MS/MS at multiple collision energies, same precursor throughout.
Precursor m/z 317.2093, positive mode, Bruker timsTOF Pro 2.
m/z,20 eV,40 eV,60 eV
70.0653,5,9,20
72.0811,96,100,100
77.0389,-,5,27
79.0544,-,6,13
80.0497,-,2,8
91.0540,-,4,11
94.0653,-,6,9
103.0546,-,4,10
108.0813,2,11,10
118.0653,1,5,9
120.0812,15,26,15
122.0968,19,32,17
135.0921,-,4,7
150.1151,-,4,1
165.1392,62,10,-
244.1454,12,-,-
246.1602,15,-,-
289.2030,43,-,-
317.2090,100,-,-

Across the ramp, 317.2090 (C16H25N6O+) is the base peak at the low end and 72.0811 (C4H10N+) at the high end.
ADDUCT: [M+H]+
FRAGMENTS: 72.0811 C4H10N+; 70.0653 C4H8N+
FORMULA: C16H24N6O
SMILES: CN(C)CCn1nnc2c1CC(c1nc(C3(C)CC3)no1)CC2
